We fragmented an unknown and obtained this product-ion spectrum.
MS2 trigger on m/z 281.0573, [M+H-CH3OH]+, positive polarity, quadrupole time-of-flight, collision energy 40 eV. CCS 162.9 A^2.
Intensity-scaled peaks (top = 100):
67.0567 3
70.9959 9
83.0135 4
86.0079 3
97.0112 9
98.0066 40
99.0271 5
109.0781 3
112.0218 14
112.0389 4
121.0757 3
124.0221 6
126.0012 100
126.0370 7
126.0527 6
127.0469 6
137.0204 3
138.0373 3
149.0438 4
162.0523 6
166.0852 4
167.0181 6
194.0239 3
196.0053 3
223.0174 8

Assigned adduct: [M+H-CH3OH]+. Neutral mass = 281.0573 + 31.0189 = 312.0762 Da.
Taking C11H15F3N2O3S from the 68 candidates at 10 ppm (+2.2 ppm error, RDBE 4).
Assigned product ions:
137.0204 C5H4F3O+, loss of C5H8N2OS
126.0527 C4H7F3N+, loss of C6H5NO2S
126.0012 C5H4NOS+, loss of C5H8F3NO
112.0389 C5H6NO2+, loss of C5H6F3NS
112.0218 C5H6NS+, loss of C5H6F3NO2
83.0135 C4H3O2+, loss of C6H9F3N2S
Solution: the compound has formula C11H15F3N2O3S and SMILES COCCN(CC(F)(F)F)C(=O)c1scnc1COC.
